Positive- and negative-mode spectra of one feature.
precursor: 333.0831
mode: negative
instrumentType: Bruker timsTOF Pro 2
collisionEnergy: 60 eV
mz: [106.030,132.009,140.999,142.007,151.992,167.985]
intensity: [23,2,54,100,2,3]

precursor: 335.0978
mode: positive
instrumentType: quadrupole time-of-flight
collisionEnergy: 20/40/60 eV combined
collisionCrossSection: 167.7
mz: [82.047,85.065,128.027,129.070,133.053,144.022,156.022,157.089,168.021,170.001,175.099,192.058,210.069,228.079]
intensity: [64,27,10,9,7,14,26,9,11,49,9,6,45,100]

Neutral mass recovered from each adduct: 334.0904 from 333.0831 as [M-H]-; 334.0905 from 335.0978 as [M+H]+.
Question: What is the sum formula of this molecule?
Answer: C14H17ClF2N2O3
Question: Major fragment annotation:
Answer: from the [M-H]- precursor, 142.007 C6H5ClNO-, 106.030 C6H4NO-
Question: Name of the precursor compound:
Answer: 1-{5-chloro-2-[(oxolan-3-yl)methoxy]phenyl}-3-(2,2-difluoroethyl)urea
Question: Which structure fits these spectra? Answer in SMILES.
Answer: O=C(NCC(F)F)Nc1cc(Cl)ccc1OCC1CCOC1
